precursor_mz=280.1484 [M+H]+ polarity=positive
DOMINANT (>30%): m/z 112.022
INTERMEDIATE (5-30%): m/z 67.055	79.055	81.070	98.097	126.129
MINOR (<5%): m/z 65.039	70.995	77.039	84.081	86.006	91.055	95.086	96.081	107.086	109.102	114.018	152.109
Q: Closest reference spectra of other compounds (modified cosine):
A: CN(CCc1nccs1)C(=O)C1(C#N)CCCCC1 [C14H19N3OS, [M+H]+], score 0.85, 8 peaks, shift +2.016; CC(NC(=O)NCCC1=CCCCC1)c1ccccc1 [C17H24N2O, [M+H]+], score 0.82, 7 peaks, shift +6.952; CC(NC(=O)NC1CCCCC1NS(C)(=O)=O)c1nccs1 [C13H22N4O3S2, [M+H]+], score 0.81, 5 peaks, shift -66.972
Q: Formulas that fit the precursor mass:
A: C14H21N3OS (+2.1 ppm), C9H16F3N7 (-2.9 ppm), C12H26NO2PS (-3.8 ppm), C19H18FN (-4.3 ppm), C11H19F2N3O3 (+6.0 ppm); 17 CHNOPSFCl formulas within 10 ppm
Q: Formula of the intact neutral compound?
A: C14H21N3OS
Q: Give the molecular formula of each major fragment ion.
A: 112.022 C5H6NS+; 81.070 C6H9+; 79.055 C6H7+
Q: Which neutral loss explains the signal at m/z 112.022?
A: C9H16N2O
Q: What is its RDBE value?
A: 6
Q: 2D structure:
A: CC(NC(=O)N1CCC2(CCC2)CC1)c1nccs1
Q: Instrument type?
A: Bruker timsTOF Pro 2
Q: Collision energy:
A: 60 eV
Q: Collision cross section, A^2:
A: 166.9
